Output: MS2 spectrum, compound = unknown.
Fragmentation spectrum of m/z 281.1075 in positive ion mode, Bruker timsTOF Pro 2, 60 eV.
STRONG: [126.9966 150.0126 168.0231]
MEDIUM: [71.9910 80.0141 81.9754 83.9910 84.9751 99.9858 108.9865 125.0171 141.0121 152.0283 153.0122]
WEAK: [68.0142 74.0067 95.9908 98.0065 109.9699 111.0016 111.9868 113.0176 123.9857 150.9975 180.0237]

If [M+H]+ is correct, the neutral compound is 281.1075 - 1.0073 = 280.1002 Da.
Only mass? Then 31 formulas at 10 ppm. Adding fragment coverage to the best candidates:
C12H16N4O2S +3.0 ppm, 95%
C11H18ClFN2O3 +4.4 ppm, 75%
C7H17ClN8S +6.0 ppm, 80%
Formula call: C12H16N4O2S | +3.0 ppm | RDBE 7
Annotated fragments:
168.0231 C6H6N3OS+, loss of C6H11NO
152.0283 C6H6N3S+, loss of C6H11NO2
150.9975 C6H3N2OS+, loss of C6H14N2O
150.0126 C6H4N3S+, loss of C6H13NO2
We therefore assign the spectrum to CCC(C)NC(=O)Cn1cnc2snc(C)c2c1=O, a compound of formula C12H16N4O2S.
